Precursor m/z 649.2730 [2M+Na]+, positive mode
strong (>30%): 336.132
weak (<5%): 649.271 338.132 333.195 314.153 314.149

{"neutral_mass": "313.1426", "formula": "C17H19N3O3", "instrument": "Bruker timsTOF Pro 2", "collision_energy": "20 eV", "ccs": "247.3"}
